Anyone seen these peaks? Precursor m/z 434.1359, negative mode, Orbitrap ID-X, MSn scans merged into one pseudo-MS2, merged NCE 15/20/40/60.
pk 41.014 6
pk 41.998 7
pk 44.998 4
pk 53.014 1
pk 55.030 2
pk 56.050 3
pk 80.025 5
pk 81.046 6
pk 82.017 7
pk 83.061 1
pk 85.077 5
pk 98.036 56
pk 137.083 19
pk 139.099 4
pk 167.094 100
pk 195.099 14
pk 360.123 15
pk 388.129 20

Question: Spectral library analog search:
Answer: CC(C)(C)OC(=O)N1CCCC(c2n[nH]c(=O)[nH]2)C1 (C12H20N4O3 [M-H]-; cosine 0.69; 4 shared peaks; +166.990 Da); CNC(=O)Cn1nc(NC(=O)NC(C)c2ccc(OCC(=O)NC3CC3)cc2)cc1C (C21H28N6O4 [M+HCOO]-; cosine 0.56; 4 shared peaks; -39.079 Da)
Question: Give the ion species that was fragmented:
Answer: [M+HCOO]-
Question: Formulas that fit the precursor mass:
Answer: C17H20ClN7O2 (+2.6 ppm), C12H25F2N5O3S2 (+2.6 ppm), C15H16F5N7 (-2.7 ppm), C17H19F4N3O3 (+3.7 ppm); 61 CHNOPSFCl formulas within 5 ppm
Question: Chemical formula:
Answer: C17H20ClN7O2
Question: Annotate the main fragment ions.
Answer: 388.129 C17H19ClN7O2-, 195.099 C7H11N6O-, 167.094 C7H11N4O-, 81.046 C4H5N2-, 41.998 CNO-
Question: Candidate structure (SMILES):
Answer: O=C(Cn1cnnn1)N1CCN(C(=O)NC2CCc3c(Cl)cccc32)CC1
